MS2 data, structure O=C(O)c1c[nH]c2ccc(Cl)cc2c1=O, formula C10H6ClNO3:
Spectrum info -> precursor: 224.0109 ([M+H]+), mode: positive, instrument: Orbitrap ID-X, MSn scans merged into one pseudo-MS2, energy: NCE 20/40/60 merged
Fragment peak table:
# s [over 30%]
224.0108 [C10H7ClNO3+]; 150.0105 [C8H5ClN+]; 122.9995
# m [5 to 30%]
178.0054 [C9H5ClNO+]; 162.0105 [C9H5ClN+]; 72.9839; 206.0002 [C10H5ClNO2+]; 114.0338 [C8H4N+]; 88.0307; 62.0150; 115.0416 [C8H5N+]; 96.9839; 63.0228
# w [up to 5%]
127.0416 [C9H5N+]; 99.0229; 88.0181
